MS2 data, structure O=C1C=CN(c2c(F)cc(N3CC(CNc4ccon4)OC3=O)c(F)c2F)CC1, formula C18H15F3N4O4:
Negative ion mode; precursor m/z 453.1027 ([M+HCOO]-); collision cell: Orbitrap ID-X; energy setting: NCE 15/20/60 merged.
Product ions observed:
44.998 = 100, 363.106 = 81, 109.040 = 11, 407.096 = 8, 343.100 = 8, 68.014 = 6, 453.101 = 6, 247.068 = 4
